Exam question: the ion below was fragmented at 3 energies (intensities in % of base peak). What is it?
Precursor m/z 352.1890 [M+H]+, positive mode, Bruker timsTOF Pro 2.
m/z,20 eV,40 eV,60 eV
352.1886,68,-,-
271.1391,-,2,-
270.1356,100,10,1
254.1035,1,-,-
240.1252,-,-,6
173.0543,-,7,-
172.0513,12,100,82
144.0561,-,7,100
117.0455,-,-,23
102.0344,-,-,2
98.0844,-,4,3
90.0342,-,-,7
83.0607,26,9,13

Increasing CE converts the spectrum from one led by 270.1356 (C14H16N5O+) to one led by 144.0561 (C8H6N3+).
Give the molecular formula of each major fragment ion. 270.1356 C14H16N5O+; 172.0513 C9H6N3O+; 144.0561 C8H6N3+; 117.0455 C7H5N2+; 83.0607 C4H7N2+. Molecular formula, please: C18H21N7O. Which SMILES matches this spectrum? CN1CCN(C(=O)c2ccc(-c3ncn[nH]3)cc2)CC1c1nccn1C.
